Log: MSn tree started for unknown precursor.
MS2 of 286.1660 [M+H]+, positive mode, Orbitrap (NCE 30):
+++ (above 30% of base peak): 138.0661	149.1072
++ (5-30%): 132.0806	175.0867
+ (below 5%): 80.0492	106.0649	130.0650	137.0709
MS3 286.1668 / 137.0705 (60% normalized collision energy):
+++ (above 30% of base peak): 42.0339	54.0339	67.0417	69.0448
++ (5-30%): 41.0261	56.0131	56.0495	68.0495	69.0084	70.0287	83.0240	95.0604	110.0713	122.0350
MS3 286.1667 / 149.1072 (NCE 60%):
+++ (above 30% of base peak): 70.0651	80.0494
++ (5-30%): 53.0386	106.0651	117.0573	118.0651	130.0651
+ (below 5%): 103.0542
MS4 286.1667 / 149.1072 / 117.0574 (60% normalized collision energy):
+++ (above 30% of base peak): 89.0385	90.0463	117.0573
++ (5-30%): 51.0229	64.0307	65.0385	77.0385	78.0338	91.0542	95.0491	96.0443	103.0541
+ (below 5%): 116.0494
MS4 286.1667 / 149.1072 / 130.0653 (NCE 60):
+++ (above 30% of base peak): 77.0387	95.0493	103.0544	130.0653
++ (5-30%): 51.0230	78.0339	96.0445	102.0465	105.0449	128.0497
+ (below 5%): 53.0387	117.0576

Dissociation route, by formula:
C15H20N5O+, minus C6H7N3O gives C9H13N2+, minus CH6N gives C8H7N+
C15H20N5O+, minus C6H7N3O gives C9H13N2+, minus H5N gives C9H8N+
Which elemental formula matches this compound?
C15H19N5O
In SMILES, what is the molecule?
Cc1cc(NC(=O)N2CCCC2c2cccnc2)n(C)n1
